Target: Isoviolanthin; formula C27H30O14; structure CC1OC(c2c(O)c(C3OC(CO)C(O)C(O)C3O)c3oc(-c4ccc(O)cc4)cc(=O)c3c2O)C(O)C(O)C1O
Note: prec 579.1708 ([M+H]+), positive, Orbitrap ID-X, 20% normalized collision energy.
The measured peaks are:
**ABUNDANT (> 30 %)** 423.1104; 441.1210; 525.1421 [C27H25O11+]; 543.1535 [C27H27O12+]; 561.1645 [C27H29O13+]; 579.1752 [C27H31O14+]
**LESS ABUNDANT (5–30 %)** 355.0833 [C19H15O7+]; 379.0835 [C21H15O7+]; 405.0998 [C23H17O7+]; 427.1062; 457.1162 [C23H21O10+]; 459.1306 [C23H23O10+]; 475.1265 [C23H23O11+]; 481.1163 [C25H21O10+]; 499.1260 [C25H23O11+]; 507.1320 [C27H23O10+]
